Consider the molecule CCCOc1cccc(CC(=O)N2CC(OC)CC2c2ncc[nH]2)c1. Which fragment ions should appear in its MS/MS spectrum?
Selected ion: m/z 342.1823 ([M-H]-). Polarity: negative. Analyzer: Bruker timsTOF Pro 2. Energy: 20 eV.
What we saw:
134.0725  13 / 166.0988  100 / 175.0765  4 / 310.1562  9 / 342.1824  19
